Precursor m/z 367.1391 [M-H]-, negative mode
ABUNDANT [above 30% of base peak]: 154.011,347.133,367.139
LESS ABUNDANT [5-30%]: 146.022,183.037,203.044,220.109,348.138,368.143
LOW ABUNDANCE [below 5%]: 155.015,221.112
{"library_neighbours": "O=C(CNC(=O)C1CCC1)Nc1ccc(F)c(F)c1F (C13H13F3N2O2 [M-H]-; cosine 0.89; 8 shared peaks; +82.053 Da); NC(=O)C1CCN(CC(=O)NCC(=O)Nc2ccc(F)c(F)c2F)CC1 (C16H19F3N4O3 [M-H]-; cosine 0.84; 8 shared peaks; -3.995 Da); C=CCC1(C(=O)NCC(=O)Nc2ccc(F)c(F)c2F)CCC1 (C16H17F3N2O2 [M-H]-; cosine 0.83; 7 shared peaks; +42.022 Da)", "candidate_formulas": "C17H19F3N4O2 (+1.0 ppm), C11H21FN6O7 (+2.2 ppm), C14H23ClF6N2 (+2.7 ppm), C18H28Cl2F2O (-5.8 ppm), C17H24F4O2S (+8.3 ppm); 86 CHNOPSFCl formulas within 10 ppm", "formula": "C17H19F3N4O2", "fragments": "347.133 C17H17F2N4O2-, 203.044 C8H6F3N2O-, 154.011 C7H2F2NO-", "neutral_losses": "FH (hydrogen fluoride) to 347.133", "smiles": "Cc1nn(C)c(C)c1CCC(=O)NCC(=O)Nc1ccc(F)c(F)c1F", "instrument": "Bruker timsTOF Pro 2", "collision_energy": "20 eV", "ccs": "182.0"}
